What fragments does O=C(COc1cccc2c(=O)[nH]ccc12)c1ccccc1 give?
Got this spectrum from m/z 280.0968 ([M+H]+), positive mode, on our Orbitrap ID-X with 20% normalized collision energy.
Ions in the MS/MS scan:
>30%: 280.097 | 5-30%: 160.039 | <5%: 161.047, 104.071
